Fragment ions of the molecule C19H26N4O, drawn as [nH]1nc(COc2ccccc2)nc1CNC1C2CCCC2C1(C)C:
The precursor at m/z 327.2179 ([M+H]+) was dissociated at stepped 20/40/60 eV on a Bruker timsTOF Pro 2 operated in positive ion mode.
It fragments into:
67.0551 ... 12 C5H7+ | 77.0395 ... 3 C6H5+ | 79.0551 ... 14 C6H7+ | 81.0707 ... 61 C6H9+ | 95.0864 ... 6 C7H11+ | 107.0501 ... 4 C7H7O+ | 111.0671 ... 11 C4H7N4+ | 123.1174 ... 75 C9H15+ | 176.0826 ... 4 C9H10N3O+ | 188.0824 ... 19 C10H10N3O+ | 205.1089 ... 100 C10H13N4O+ | 327.2186 ... 35 C19H27N4O+
